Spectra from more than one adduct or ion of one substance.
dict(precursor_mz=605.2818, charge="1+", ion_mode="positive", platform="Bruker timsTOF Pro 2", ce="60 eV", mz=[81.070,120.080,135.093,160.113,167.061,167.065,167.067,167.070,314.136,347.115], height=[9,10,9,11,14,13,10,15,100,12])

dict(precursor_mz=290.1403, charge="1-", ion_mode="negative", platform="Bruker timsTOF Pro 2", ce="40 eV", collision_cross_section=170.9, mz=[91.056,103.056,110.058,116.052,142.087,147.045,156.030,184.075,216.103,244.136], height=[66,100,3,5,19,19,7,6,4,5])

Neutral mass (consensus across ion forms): 291.1463 from 605.2818 as [2M+Na]+; 291.1476 from 290.1403 as [M-H]-
{"formula": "C16H21NO4", "fragments": "from the [2M+Na]+ precursor, 314.136 C16H21NNaO4+, 167.070 C9H11O3+, 160.113 C11H14N+, 120.080 C8H10N+, 81.070 C6H9+", "smiles": "COCC1(C(=O)NC(Cc2ccccc2)C(=O)O)CCC1"}
